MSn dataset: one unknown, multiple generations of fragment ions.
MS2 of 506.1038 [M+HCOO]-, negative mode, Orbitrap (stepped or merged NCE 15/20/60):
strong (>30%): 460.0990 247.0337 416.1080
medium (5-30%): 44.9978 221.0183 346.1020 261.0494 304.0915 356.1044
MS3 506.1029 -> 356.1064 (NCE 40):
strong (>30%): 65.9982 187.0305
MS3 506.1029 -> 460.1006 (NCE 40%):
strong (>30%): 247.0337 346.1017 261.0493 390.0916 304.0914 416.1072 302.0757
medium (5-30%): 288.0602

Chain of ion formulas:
C22H21FN3O8S- -(CH2O2)-> C21H19FN3O6S-
Question: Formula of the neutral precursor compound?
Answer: C21H20FN3O6S
Question: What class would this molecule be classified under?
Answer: Organoheterocyclic compounds > Quinolines and derivatives > Quinoline carboxylic acids
Question: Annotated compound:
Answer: Prulifloxacin
Question: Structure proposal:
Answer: Cc1oc(=O)oc1CN1CCN(c2cc3c(cc2F)c(=O)c(C(=O)O)c2n3C(C)S2)CC1
